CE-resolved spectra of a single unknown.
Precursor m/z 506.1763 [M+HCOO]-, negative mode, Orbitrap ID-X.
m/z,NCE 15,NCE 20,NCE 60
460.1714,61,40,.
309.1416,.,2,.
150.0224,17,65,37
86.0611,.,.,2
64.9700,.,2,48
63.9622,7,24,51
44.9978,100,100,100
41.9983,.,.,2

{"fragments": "460.1714 C23H27FN3O4S-, 150.0224 C4H8NO3S-, 64.9700 HO2S-, 63.9622 O2S-", "formula": "C23H28FN3O4S", "smiles": "O=C(NCc1ccccc1CS(=O)(=O)N1CCOCC1)N1CCCC1c1ccc(F)cc1"}
